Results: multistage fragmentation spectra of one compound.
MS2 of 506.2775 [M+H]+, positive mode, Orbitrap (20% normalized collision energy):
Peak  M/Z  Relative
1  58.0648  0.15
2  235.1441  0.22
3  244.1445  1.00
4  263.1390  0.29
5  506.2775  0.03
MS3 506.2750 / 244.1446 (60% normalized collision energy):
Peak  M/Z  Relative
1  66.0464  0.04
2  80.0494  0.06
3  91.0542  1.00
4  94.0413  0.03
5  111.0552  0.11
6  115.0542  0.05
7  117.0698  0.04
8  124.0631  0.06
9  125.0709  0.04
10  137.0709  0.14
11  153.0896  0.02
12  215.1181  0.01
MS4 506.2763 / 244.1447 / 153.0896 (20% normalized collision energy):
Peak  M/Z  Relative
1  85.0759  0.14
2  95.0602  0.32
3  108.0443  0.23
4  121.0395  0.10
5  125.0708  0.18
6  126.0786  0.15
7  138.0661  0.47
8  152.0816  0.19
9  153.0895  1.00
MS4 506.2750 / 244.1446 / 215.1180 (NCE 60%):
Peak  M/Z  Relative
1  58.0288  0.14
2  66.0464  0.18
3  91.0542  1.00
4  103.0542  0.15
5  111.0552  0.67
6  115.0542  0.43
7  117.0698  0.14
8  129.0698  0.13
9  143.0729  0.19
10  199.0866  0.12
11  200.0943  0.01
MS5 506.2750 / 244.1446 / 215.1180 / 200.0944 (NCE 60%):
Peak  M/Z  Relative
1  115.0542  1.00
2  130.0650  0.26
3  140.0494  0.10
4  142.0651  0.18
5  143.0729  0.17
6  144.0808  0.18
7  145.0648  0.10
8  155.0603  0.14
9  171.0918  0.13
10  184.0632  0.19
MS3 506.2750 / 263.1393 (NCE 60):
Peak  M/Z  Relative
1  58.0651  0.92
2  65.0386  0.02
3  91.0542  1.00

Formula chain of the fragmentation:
C28H36N5O4+, minus C14H18N2O3 gives C14H18N3O+, minus C7H7 gives C7H11N3O+
C28H36N5O4+, minus C14H18N2O3 gives C14H18N3O+, minus CH3N gives C13H15N2O+, minus CH3 gives C12H12N2O+
C28H36N5O4+, minus C14H17N3O gives C14H19N2O3+
Question: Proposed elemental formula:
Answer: C28H35N5O4
Question: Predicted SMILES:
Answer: CN1N=C2CCN(C(=O)C(COCc3ccccc3)NC(=O)C(C)(C)N)CC2(Cc2ccccc2)C1=O
Question: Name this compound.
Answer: Capromorelin
